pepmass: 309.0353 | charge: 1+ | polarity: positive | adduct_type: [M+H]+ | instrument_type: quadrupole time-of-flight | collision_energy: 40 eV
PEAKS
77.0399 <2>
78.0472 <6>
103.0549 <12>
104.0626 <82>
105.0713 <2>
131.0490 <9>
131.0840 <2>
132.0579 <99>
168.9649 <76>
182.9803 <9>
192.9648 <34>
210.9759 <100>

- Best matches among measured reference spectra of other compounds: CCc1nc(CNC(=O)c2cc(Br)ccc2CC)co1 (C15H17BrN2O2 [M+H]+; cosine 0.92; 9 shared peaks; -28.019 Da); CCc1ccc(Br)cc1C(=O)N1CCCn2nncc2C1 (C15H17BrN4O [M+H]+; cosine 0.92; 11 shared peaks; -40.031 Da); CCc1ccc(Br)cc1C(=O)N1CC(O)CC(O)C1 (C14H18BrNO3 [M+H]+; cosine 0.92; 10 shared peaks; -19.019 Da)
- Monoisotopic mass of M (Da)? 308.0273
- Proposed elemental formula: C12H13BrN4O
- List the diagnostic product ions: 77.0399 = phenyl
- Deduced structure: CCc1ccc(Br)cc1C(=O)NCc1c[nH]nn1
- Compound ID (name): 5-bromo-2-ethyl-N-[(1H-1,2,3-triazol-4-yl)methyl]benzamide
